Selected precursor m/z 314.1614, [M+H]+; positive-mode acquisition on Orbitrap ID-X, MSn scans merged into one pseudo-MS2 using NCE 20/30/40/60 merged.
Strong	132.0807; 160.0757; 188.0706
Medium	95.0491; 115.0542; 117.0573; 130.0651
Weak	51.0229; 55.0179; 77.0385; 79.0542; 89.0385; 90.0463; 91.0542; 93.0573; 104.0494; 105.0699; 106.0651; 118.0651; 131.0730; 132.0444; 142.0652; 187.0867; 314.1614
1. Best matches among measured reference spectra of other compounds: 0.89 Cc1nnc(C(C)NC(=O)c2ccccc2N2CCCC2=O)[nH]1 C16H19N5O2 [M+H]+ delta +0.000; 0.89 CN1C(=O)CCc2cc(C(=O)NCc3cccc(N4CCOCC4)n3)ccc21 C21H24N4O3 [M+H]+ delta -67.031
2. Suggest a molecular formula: C16H19N5O2
3. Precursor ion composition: C16H20N5O2+
4. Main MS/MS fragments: 188.0706 C11H10NO2+; 160.0757 C10H10NO+; 132.0807 C9H10N+; 132.0444 C8H6NO+; 130.0651 C9H8N+; 117.0573 C8H7N+; 115.0542 C9H7+; 55.0179 C3H3O+
5. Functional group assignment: amide; lactam; benzene ring
6. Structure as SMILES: CC(NC(=O)c1ccccc1N1CCCC1=O)c1nncn1C
7. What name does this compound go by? N-[1-(4-methyl-4H-1,2,4-triazol-3-yl)ethyl]-2-(2-oxopyrrolidin-1-yl)benzamide
